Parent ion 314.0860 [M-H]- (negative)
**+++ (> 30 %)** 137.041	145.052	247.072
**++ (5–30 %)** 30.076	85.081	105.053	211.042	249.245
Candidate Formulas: C17H17NO3S (+1.1 ppm), C14H18FNO4S (-2.5 ppm), C18H10FN5 (+4.0 ppm), C10H20ClFN3O3P (+5.7 ppm), C9H22ClN5OS2 (-6.8 ppm); 49 CHNOPSFCl formulas within 10 ppm
Formula: C17H17NO3S
Smiles: C(NC(=O)C1CC1c1sccc1C)c1cccc(C(=O)O)c1
Instrument: Bruker timsTOF Pro 2
Collision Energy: 60 eV
Ccs: 194.7
